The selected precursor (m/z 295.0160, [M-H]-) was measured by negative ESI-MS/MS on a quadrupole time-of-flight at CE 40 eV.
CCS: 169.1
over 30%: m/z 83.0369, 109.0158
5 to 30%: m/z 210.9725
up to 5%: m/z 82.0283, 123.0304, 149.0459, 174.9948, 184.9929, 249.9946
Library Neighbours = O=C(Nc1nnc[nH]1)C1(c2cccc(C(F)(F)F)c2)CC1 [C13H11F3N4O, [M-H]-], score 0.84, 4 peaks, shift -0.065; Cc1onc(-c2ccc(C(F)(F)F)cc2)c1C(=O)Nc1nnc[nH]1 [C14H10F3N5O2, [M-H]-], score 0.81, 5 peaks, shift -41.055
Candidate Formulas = C12H10Cl2N4O (+0.4 ppm), C8H10F5O4P (-1.4 ppm), C12H5N6O2P (+7.1 ppm); 73 CHNOPSFCl formulas within 10 ppm
Formula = C12H10Cl2N4O
Precursor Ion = C12H9Cl2N4O-
Smiles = O=C(Nc1nnc[nH]1)C1CC1c1ccc(Cl)c(Cl)c1
